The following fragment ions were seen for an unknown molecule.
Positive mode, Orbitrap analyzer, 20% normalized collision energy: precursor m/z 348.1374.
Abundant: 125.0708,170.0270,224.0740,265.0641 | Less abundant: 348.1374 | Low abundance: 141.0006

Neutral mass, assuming [M+H]+: 348.1374 - 1.0073 = 347.1301 Da.
Elemental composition C17H21N3O3S (-0.7 ppm, RDBE 9), picked from 36 formulas within 5 ppm.
Annotated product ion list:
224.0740 C11H14NO2S+, loss of C6H8N2O
170.0270 C7H8NO2S+, loss of C10H14N2O
141.0006 C6H5O2S+, loss of C11H17N3O
125.0708 C6H9N2O+, loss of C11H13NO2S
So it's Cc1cc(OC2CCN(S(=O)(=O)c3ccccc3)CC2)nc(C)n1, which fits C17H21N3O3S.
Be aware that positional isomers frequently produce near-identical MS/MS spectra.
